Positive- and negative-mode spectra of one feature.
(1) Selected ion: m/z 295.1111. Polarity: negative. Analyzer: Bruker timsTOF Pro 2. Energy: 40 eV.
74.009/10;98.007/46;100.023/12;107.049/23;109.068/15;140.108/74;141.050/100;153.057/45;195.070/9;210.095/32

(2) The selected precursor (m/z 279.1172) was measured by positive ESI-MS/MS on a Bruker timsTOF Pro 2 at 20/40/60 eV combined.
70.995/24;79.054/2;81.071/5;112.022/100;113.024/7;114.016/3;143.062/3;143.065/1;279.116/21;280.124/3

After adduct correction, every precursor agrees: 296.1184 from 295.1111 as [M-H]-, 296.1205 from 279.1172 as [M+H-H2O]+.
What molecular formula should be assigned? C14H20N2O3S. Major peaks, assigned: from the [M+H-H2O]+ precursor, 112.022 C5H6NS+, 81.071 C6H9+. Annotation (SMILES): Cc1nc(CN(C)C(=O)C2CCCC(C(=O)O)C2)cs1.
